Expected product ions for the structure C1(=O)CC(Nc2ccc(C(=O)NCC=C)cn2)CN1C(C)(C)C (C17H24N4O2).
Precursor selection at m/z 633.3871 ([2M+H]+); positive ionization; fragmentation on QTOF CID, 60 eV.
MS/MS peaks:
{"peaks": [[178.0980, 100], [84.0444, 50], [140.1074, 34], [121.0402, 8]]}
CCS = 253.6
